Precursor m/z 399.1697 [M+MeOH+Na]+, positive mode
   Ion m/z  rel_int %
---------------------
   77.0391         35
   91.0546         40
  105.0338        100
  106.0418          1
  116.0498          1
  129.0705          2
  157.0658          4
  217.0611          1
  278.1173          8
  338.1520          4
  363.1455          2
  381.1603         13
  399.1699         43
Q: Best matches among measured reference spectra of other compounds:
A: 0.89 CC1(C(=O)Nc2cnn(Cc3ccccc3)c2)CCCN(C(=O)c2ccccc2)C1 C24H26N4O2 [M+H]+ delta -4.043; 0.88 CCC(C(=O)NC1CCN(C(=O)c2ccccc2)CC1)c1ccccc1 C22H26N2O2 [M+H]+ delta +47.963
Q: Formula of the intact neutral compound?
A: C22H20N2O2
Q: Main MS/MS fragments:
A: 105.0338 C7H5O+; 91.0546 C7H7+; 77.0391 C6H5+
Q: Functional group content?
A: amide; benzene ring
Q: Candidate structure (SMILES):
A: O=C(NC(Cc1ccccc1)C(=O)Nc1ccccc1)c1ccccc1
Q: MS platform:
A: Bruker timsTOF Pro 2
Q: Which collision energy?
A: 20/40/60 eV combined
Q: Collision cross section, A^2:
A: 189.4
